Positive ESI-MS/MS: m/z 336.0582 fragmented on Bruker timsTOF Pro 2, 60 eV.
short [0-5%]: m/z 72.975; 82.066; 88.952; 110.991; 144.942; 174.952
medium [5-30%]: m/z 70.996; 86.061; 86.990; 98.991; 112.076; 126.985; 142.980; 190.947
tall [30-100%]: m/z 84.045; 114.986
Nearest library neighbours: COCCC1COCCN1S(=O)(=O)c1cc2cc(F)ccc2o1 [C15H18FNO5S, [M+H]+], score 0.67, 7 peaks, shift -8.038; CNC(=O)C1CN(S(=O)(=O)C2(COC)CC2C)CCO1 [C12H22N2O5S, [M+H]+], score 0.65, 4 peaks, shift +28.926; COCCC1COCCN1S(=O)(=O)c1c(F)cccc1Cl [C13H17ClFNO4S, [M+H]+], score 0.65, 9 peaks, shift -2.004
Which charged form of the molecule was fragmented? [M+H]+
Composition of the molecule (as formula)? C12H17NO6S2
Fragment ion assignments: 190.947 C5H3O4S2+; 126.985 C5H3O2S+; 84.045 C4H6NO+
Which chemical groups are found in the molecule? carboxylic acid; methoxy; sulfonamide; morpholine; thiophene
What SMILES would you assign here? COCCC1COCCN1S(=O)(=O)c1cc(C(=O)O)cs1
Best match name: 5-{[3-(2-methoxyethyl)morpholin-4-yl]sulfonyl}thiophene-3-carboxylic acid
